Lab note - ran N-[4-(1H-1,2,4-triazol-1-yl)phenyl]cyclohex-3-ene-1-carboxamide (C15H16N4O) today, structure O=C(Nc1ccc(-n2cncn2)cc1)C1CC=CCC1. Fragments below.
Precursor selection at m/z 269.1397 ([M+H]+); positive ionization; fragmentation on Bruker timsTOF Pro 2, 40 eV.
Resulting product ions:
pico 79.055 intens. 0.023 (C6H7+)
pico 81.070 intens. 0.070 (C6H9+)
pico 107.061 intens. 0.039
pico 132.057 intens. 0.023
pico 133.064 intens. 0.029
pico 134.071 intens. 0.217
pico 135.056 intens. 0.054
pico 146.059 intens. 0.033 (C9H8NO+)
pico 146.072 intens. 0.029 (C8H8N3+)
pico 160.074 intens. 0.063 (C10H10NO+)
pico 161.083 intens. 0.148 (C8H9N4+)
pico 162.067 intens. 0.146
pico 170.072 intens. 0.026
pico 188.082 intens. 0.031
pico 215.093 intens. 1.000 (C11H11N4O+)
pico 269.139 intens. 0.093 (C15H17N4O+)
Ion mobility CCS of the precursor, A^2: 176.3
